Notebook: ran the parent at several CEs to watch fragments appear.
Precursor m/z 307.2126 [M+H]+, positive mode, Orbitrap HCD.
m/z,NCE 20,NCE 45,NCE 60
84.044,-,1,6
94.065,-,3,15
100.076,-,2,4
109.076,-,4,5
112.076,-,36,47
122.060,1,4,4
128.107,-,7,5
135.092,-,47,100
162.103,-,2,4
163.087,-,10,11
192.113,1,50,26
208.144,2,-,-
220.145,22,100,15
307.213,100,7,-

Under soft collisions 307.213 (C16H27N4O2+) leads; under hard collisions 135.092 (C8H11N2+) leads.
formula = C16H26N4O2
smiles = Cc1nc2c([nH]1)CC(C(=O)NCCCN1CCOCC1)CC2
